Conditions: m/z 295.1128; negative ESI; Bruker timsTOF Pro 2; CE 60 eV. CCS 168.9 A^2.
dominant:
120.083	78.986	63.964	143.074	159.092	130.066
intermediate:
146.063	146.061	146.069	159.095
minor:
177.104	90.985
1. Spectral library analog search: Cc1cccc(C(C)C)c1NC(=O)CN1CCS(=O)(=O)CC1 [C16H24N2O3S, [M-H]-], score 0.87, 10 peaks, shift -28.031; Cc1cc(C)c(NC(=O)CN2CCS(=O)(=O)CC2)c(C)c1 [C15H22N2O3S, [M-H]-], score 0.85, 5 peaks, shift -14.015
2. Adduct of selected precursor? [M-H]-
3. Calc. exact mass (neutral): 296.1195
4. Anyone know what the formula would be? C14H20N2O3S
5. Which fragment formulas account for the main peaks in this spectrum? 120.083 C8H10N-, 78.986 CH3O2S-, 63.964 O2S-
6. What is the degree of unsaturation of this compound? 6
7. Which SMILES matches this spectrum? c1cc(C)c(NC(=O)CN2CCS(=O)(=O)CC2)c(C)c1
